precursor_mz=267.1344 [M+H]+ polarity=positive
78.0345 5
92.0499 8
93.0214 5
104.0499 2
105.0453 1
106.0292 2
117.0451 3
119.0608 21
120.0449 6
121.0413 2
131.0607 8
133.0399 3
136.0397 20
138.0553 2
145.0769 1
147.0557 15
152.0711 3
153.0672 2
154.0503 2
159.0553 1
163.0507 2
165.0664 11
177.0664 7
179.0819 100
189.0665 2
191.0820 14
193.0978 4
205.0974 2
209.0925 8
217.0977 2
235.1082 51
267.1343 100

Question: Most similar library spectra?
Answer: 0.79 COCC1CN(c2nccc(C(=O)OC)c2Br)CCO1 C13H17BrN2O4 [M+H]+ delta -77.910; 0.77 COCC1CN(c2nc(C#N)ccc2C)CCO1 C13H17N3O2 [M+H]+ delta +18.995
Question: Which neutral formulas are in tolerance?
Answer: C13H18N2O4 (+1.8 ppm), C11H20F2N2OS (+2.6 ppm), C11H23O5P (-4.5 ppm); 16 CHNOPSFCl formulas within 10 ppm
Question: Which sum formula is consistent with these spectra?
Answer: C13H18N2O4
Question: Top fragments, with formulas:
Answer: 235.1082 C12H15N2O3+, 179.0819 C9H11N2O2+, 147.0557 C8H7N2O+, 136.0397 C7H6NO2+, 119.0608 C7H7N2+
Question: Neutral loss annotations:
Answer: CH4O (methanol) to 235.1082
Question: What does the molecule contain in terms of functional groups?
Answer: ester, methoxy, pyridine, morpholine
Question: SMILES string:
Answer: COCC1CN(c2ccc(C(=O)OC)cn2)CCO1
Question: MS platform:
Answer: Bruker timsTOF Pro 2
Question: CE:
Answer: stepped 20/40/60 eV
Question: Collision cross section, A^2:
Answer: 158.8
